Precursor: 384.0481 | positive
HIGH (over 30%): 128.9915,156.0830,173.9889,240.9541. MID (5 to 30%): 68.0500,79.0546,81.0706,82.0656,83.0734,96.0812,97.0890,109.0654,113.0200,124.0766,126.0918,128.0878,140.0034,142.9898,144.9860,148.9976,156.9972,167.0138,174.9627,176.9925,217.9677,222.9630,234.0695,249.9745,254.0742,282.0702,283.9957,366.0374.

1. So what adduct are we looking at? [M+H]+
2. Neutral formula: C14H16ClF2NO5S
3. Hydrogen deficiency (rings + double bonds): 6
4. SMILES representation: c1cc(OC(F)F)c(S(=O)(=O)N2CCCC(CC(=O)O)C2)cc1Cl
5. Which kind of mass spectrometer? Bruker timsTOF Pro 2
6. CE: 40 eV
7. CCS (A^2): 173.9
